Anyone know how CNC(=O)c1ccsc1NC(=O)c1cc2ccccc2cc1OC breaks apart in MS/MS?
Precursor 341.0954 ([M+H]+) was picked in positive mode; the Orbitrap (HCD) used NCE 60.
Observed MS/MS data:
Strong (30-100%) | 185.0593
Medium (5-30%) | 155.0599, 129.0694, 145.0643, 188.0464, 142.0409
Weak (0-5%) | 128.0616
